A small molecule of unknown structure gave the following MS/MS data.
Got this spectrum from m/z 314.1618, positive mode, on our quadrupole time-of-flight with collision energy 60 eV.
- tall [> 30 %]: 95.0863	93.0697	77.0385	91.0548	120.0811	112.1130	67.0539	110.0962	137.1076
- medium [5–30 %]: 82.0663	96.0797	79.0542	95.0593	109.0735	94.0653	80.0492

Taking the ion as [M+H]+, the neutral mass is 314.1618 - 1.0073 = 313.1545 Da.
Taking C16H19N5O2 from the 28 candidates at 10 ppm (+2.1 ppm error, RDBE 10).
Peak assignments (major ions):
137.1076 C8H13N2+, loss of C8H7N3O2
120.0811 C8H10N+, loss of C8H10N4O2
112.1130 C7H14N+, loss of C9H6N4O2
110.0962 C7H12N+, loss of C9H8N4O2
95.0863 C7H11+, loss of C9H9N5O2
95.0593 C5H7N2+, loss of C11H13N3O2
93.0697 C7H9+, loss of C9H11N5O2
91.0548 C7H7+, loss of C9H13N5O2
67.0539 C5H7+, loss of C11H13N5O2
Give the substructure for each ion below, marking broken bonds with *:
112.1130 *NC1(*)CCCCCC1
110.0962 *NC1(*)CCCCCC1
95.0863 *C1(*)CCCCCC1
93.0697 *C1(*)CCCCCC1
Annotated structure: 4-cyano-N-[1-(5-methyl-1,2,4-oxadiazol-3-yl)cycloheptyl]-1H-pyrrole-2-carboxamide (C16H19N5O2), C1CCCCCC1(NC(=O)c1cc(C#N)c[nH]1)c1noc(C)n1
